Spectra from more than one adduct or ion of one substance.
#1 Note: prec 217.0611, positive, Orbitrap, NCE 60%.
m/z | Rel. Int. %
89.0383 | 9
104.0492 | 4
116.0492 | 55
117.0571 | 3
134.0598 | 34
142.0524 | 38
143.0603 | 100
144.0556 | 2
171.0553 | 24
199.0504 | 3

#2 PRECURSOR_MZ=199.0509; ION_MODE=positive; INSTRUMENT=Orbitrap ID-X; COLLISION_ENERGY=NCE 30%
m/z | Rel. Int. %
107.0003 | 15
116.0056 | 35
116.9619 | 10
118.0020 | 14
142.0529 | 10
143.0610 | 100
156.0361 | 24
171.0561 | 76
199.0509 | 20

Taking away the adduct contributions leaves 216.0538 from 217.0611 as [M+H]+; 216.0542 from 199.0509 as [M+H-H2O]+.
Formula: C11H8N2O3
Fragments: from the [M+H]+ precursor, 199.0504 C11H7N2O2+, 171.0553 C10H7N2O+, 143.0603 C9H7N2+, 142.0524 C9H6N2+
Smiles: O=C(O)c1ccc(-c2cccnc2)[nH]c1=O
